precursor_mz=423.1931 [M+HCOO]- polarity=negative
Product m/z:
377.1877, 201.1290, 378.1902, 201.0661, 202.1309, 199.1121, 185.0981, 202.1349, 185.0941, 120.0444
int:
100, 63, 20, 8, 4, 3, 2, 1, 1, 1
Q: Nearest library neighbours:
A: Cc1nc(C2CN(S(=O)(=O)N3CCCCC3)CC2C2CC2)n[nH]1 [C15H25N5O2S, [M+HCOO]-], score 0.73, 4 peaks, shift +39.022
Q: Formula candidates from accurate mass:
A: C23H26N2O3 (+1.5 ppm), C18H32FO5P (-5.9 ppm), C18H32F2N2S2 (-6.9 ppm), C19H22N8O (+8.6 ppm); 63 CHNOPSFCl formulas within 10 ppm
Q: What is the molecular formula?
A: C23H26N2O3
Q: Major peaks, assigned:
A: 377.1877 C23H25N2O3-, 201.1290 C14H17O-, 201.0661 C11H9N2O2-, 199.1121 C14H15O-
Q: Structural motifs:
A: amide; benzene ring
Q: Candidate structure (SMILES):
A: CC(C)c1ccc2c(c1)C1(CCO2)CC1C(=O)NCc1ccc(C(N)=O)cc1
Q: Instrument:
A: Bruker timsTOF Pro 2
Q: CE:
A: 20/40/60 eV combined
Q: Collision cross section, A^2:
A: 209.6
